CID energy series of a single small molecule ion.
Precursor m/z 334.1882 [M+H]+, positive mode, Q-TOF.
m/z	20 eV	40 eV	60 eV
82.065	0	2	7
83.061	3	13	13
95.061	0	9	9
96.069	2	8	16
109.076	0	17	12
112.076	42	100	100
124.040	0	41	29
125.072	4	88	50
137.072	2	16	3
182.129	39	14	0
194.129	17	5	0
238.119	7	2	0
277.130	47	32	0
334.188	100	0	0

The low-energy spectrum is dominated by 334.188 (C16H24N5O3+), the high-energy spectrum by 112.076 (C6H10NO+).
Q: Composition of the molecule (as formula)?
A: C16H23N5O3
Q: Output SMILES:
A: CCc1ocnc1C(=O)NCC1OCCN(C)C1c1cncn1C
